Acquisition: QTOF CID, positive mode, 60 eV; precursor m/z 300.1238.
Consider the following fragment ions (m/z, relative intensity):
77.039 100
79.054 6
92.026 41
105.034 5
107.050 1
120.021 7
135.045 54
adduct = [M+H]+
formula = C17H17NO4
smiles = CCOC(=O)c1cccc(NC(=O)c2ccccc2OC)c1
name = ethyl 3-(2-methoxybenzamido)benzoate
